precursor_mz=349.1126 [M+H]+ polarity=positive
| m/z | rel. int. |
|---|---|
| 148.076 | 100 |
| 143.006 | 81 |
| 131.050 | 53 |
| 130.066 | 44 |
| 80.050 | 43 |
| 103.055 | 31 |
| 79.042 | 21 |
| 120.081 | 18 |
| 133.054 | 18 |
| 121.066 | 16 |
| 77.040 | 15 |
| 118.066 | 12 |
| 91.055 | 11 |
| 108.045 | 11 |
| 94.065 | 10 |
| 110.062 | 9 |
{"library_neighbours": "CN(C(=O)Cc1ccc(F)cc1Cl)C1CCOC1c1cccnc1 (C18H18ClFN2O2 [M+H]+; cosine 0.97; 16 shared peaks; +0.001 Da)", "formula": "C18H18ClFN2O2", "groups": "amide, benzene ring, pyridine, aryl fluoride, aryl chloride", "smiles": "c1(Cl)cccc(F)c1CC(=O)N(C)C1CCOC1c1cccnc1", "instrument": "Bruker timsTOF Pro 2", "collision_energy": "60 eV", "ccs": "176.9"}
